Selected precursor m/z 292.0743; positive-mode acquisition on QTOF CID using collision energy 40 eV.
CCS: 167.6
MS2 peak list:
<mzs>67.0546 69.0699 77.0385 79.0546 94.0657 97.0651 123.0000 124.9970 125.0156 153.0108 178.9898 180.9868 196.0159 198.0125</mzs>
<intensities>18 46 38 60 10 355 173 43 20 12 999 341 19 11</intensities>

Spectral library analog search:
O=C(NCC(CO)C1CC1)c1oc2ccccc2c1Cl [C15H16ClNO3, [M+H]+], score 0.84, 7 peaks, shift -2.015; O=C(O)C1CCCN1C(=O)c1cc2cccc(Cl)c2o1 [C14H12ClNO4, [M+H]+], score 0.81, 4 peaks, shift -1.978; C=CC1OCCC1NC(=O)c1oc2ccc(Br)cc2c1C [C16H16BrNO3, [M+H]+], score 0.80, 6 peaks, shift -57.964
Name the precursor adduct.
[M+H-CH3OH]+
Composition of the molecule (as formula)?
C16H18ClNO4
Major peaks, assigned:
178.9898 C9H4ClO2+; 123.0000 C7H4Cl+; 97.0651 C6H9O+
Class-specific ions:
125.0156 = chlorobenzyl; 77.0385 = phenyl
Tentative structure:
COC1(CNC(=O)c2cc3cc(Cl)ccc3o2)CCOCC1
Compound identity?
5-chloro-N-[(4-methoxyoxan-4-yl)methyl]-1-benzofuran-2-carboxamide
